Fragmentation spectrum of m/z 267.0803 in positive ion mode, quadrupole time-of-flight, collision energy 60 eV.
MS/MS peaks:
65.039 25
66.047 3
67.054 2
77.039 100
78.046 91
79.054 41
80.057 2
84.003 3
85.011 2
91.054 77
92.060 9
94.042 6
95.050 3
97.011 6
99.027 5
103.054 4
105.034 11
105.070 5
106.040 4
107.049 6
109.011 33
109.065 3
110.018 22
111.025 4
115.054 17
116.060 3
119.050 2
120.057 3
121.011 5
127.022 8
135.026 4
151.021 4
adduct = [M+H]+
neutral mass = 266.0725
precursor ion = C12H15N2O3S+
fragments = 115.054 C9H7+, 110.018 C6H6S+, 109.011 C6H5S+, 105.034 C7H5O+, 91.054 C7H7+, 79.054 C6H7+, 78.046 C6H6+, 77.039 C6H5+
diagnostic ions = 77.039 = phenyl
formula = C12H14N2O3S
rdbe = 7
groups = benzene ring; imidazole
name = 1-(2-ethoxy-5-methylbenzenesulfonyl)-1H-imidazole
smiles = CCOc1ccc(C)cc1S(=O)(=O)n1ccnc1
